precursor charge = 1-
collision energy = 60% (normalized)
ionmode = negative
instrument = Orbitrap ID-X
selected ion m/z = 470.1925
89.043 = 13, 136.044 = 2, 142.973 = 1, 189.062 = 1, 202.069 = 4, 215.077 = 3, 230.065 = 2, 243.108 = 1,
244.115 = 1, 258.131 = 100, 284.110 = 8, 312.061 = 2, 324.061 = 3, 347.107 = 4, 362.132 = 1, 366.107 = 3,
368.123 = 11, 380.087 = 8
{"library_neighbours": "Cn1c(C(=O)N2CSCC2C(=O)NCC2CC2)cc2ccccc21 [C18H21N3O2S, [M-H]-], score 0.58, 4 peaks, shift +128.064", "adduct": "[M-H]-", "neutral_mass": "471.1999", "candidate_formulas": "C27H34ClNO2S (-0.2 ppm), C25H28ClF2N5 (-0.8 ppm), C12H26F5N9O5 (+4.4 ppm); 104 CHNOPSFCl formulas within 5 ppm", "formula": "C27H34ClNO2S", "precursor_ion": "C27H33ClNO2S-", "fragments": "380.087 C22H19ClNOS-; 368.123 C22H23ClNS-; 366.107 C22H21ClNS-; 284.110 C17H18NOS-; 258.131 C16H20NS-; 89.043 C4H9S-", "class": "Organoheterocyclic compounds > Indoles and derivatives > N-alkylindoles", "groups": "carboxylic acid, thioether, benzene ring, indole, aryl chloride", "smiles": "CC(C)c1ccc2c(c1)c(SC(C)(C)C)c(CC(C)(C)C(=O)O)n2Cc1ccc(Cl)cc1"}
